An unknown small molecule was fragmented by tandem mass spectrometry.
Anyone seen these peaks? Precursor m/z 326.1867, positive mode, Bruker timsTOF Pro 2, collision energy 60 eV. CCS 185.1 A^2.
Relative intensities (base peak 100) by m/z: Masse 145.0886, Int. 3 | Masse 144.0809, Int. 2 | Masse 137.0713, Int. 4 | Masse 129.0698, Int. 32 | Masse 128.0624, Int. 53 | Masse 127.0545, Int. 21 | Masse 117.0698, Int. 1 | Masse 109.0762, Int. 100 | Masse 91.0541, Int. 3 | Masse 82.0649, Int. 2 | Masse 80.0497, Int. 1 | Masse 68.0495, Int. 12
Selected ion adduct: [M+H]+
What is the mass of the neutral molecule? 325.1790
MS2 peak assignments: 129.0698 C10H9+; 128.0624 C10H8+; 127.0545 C10H7+; 109.0762 C6H9N2+; 68.0495 C4H6N+
Fragment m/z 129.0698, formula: C10H9+
Which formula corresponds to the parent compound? C19H23N3O2
Determine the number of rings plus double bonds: 10
Groups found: amide, benzene ring, morpholine, pyrazole
Top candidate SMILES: Cc1n[nH]c(C)c1CC(=O)N1CCOC2(CCc3ccccc32)C1
